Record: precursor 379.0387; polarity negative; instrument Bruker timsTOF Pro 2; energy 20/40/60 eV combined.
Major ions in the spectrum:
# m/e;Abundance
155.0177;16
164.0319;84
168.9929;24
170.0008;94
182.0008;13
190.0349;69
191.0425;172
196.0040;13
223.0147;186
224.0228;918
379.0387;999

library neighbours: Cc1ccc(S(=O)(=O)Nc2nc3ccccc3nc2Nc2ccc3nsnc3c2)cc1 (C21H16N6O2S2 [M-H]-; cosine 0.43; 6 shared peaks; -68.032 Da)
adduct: [M-H]-
neutral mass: 380.0465
formula: C17H14F2N2O2S2
fragments: 223.0147 C10H5F2N2S-
smiles: O=S(=O)(Cc1ccccc1)Nc1ncc(Cc2ccc(F)c(F)c2)s1
name: N-{5-[(3,4-difluorophenyl)methyl]-1,3-thiazol-2-yl}-1-phenylmethanesulfonamide
